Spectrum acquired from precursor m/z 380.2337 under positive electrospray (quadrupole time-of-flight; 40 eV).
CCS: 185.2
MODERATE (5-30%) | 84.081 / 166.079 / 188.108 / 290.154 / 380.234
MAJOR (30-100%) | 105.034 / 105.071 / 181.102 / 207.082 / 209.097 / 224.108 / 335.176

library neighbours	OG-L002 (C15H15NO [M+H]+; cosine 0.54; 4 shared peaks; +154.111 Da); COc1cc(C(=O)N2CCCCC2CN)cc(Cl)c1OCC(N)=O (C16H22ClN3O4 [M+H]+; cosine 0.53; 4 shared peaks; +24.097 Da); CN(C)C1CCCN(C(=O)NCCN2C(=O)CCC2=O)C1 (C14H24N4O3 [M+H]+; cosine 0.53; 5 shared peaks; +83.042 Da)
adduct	[M+H]+
candidate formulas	C23H29N3O2 (+1.2 ppm), C16H34FN5S2 (+6.5 ppm), C17H34ClN3O4 (+7.0 ppm), C18H27F2N7 (-8.4 ppm); 35 CHNOPSFCl formulas within 10 ppm
formula	C23H29N3O2
diagnostic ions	105.034 = benzoyl; 84.081 = tetrahydropyridinium (piperidine type)
name	1-benzoyl-N-({3-[(dimethylamino)methyl]phenyl}methyl)piperidine-3-carboxamide
smiles	CN(C)Cc1cccc(CNC(=O)C2CCCN(C(=O)c3ccccc3)C2)c1
